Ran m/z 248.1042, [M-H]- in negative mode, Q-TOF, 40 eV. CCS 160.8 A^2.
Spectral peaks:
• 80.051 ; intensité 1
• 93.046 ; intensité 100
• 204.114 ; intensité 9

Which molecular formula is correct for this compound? C12H15N3O3. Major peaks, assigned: 204.114 C11H14N3O-; 93.046 C5H5N2-. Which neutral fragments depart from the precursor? CO2 (carbon dioxide) to 204.114. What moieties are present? carboxylic acid; amide; piperidine. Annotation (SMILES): Cc1cnc(C(=O)N2CCCC(C(=O)O)C2)cn1.
